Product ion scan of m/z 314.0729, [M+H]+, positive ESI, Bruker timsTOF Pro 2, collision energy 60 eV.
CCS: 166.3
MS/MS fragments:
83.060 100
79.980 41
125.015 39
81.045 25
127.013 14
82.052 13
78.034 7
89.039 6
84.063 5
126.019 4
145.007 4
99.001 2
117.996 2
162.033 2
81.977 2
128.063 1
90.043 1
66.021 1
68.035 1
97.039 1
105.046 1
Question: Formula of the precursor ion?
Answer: C13H17ClN3O2S+
Question: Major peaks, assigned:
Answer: 145.007 C4H5N2O2S+; 125.015 C7H6Cl+; 89.039 C7H5+; 83.060 C4H7N2+; 82.052 C4H6N2+; 81.045 C4H5N2+; 79.980 H2NO2S+
Question: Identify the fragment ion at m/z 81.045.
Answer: C4H5N2+
Question: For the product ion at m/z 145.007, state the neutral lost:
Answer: C9H12ClN
Question: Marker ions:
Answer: 125.015 = chlorobenzyl
Question: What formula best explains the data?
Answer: C13H16ClN3O2S
Question: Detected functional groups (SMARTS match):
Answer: sulfonamide; benzene ring; pyrazole; aryl chloride
Question: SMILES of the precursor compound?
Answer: CCC(NS(=O)(=O)c1cnn(C)c1)c1cccc(Cl)c1
